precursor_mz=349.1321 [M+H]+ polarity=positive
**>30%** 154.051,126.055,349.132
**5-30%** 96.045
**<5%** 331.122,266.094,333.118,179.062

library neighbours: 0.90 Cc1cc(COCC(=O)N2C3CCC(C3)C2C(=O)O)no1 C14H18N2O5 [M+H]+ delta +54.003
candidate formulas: C18H21ClN2O3 (+2.2 ppm), C16H23ClF2N2S (+2.8 ppm), C13H27ClF2N2S2 (-6.9 ppm), C13H19ClF2N6O (-8.2 ppm); 90 CHNOPSFCl formulas within 10 ppm
formula: C18H21ClN2O3
fragments: 331.122 C18H20ClN2O2+; 154.051 C7H8NO3+; 126.055 C6H8NO2+; 96.045 C5H6NO+
smiles: Cc1cc(COCC(=O)N2CCCCC2c2cccc(Cl)c2)no1
name: 1-[2-(3-chlorophenyl)piperidin-1-yl]-2-[(5-methyl-1,2-oxazol-3-yl)methoxy]ethan-1-one
instrument: Bruker timsTOF Pro 2
collision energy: 20 eV
ccs: 183.1
